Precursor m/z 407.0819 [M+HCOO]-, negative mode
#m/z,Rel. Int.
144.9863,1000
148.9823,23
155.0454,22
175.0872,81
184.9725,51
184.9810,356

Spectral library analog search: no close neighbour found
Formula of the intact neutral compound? C18H16ClFN2O3
Which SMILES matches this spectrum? NC(=O)c1cccc2c1CCCN2C(=O)COc1ccc(F)cc1Cl
Instrument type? Bruker timsTOF Pro 2
Collision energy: 40 eV
CCS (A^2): 189.0
